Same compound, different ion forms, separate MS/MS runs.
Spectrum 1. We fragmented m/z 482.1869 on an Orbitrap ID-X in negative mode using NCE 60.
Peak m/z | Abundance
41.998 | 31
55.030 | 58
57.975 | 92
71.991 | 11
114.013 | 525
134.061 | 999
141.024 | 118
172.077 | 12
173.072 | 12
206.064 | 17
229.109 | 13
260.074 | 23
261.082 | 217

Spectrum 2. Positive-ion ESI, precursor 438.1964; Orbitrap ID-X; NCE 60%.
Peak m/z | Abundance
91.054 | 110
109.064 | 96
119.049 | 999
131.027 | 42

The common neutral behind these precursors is 437.1887 from 482.1869 as [M+HCOO]-, 437.1891 from 438.1964 as [M+H]+.
1. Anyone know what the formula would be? C23H27N5O2S
2. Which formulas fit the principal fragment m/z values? from the [M+H]+ precursor, 119.049 C8H7O+; 91.054 C7H7+
3. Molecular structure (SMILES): CCc1cccc(C)c1NC(=O)CSc1nnc(CNC(=O)c2cccc(C)c2)n1C
